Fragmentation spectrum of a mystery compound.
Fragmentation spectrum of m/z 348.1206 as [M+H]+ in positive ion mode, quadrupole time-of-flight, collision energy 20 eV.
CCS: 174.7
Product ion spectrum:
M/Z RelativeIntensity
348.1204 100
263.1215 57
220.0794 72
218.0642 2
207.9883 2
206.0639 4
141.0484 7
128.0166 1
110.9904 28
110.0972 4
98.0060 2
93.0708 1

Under [M+H]+, neutral M equals 348.1206 - 1.0073 = 347.1133 Da.
Formula: C17H21N3OS2, +2.1 ppm, RDBE 9 (one of 75 candidates at 10 ppm).
Working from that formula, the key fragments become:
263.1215 C14H19N2OS+, loss of C3H3NS
220.0794 C12H14NOS+, loss of C5H8N2S
206.0639 C11H12NOS+, loss of C6H10N2S
141.0484 C6H9N2S+, loss of C11H13NOS
110.9904 C5H3OS+, loss of C12H19N3S
110.0972 C7H12N+, loss of C10H10N2OS2
Substructures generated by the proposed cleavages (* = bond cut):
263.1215 *CN(C)C1CC12CCN(C(=O)c1cccs1)CC2
220.0794 *C1CC12CCN(C(=O)c1cccs1)CC2
206.0639 *CC1(*)CCN(C(=O)c2cccs2)CC1
141.0484 *C(*)N(C)Cc1nccs1
Record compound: N-methyl-N-[(1,3-thiazol-2-yl)methyl]-6-(thiophene-2-carbonyl)-6-azaspiro[2.5]octan-1-amine [C17H21N3OS2] CN(Cc1nccs1)C1CC12CCN(C(=O)c1cccs1)CC2
